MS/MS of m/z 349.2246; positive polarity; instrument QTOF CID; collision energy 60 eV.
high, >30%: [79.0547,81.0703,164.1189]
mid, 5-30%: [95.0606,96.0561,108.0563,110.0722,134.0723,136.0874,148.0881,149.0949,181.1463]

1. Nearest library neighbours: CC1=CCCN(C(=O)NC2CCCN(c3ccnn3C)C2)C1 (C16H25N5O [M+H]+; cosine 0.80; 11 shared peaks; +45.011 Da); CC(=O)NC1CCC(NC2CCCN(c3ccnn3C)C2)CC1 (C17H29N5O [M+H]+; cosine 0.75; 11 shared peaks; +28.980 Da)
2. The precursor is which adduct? [M+H]+
3. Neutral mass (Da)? 348.2161
4. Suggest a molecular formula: C18H28N4O3
5. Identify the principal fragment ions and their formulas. 164.1189 C9H14N3+, 148.0881 C8H10N3+, 136.0874 C7H10N3+, 110.0722 C5H8N3+, 108.0563 C5H6N3+, 96.0561 C4H6N3+, 81.0703 C6H9+, 79.0547 C6H7+
6. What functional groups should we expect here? ester, amide, methoxy, piperidine, pyrazole
7. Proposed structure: O=C(NC1CCCN(c2ccnn2C)C1)C1CCC(C(=O)OC)CC1
